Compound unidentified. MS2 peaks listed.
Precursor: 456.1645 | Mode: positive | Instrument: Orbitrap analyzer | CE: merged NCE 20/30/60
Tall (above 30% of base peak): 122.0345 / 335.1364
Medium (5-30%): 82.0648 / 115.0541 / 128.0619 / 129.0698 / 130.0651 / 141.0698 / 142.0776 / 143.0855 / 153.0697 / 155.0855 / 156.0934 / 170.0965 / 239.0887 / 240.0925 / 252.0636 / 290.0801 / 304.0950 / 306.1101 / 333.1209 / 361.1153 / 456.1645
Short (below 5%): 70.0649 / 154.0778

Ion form [M+H]+; neutral M computed as 456.1645 - 1.0073 = 455.1572.
117 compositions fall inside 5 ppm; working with C23H20F3N5O2 (+0.7 ppm; RDBE 15).
The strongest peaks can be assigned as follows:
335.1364 C18H18F3N2O+, loss of C5H3N3O
333.1209 C18H16F3N2O+, loss of C5H5N3O
304.0950 C17H13F3NO+, loss of C6H8N4O
143.0855 C11H11+, loss of C12H10F3N5O2
141.0698 C11H9+, loss of C12H12F3N5O2
122.0345 C5H4N3O+, loss of C18H17F3N2O
82.0648 C5H8N+, loss of C18H13F3N4O2
Fragment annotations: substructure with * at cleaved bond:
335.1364 *N1CCC(=Cc2cccc(Oc3ccc(C(F)(F)F)cn3)c2)CC1
333.1209 *N1CCC(=Cc2cccc(Oc3ccc(C(F)(F)F)cn3)c2)CC1
122.0345 *C(=O)Nc1cccnn1
Chemical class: Organic oxygen compounds > Organooxygen compounds > Ethers
Correct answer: O=C(Nc1cccnn1)N1CCC(=Cc2cccc(Oc3ccc(C(F)(F)F)cn3)c2)CC1 with formula C23H20F3N5O2
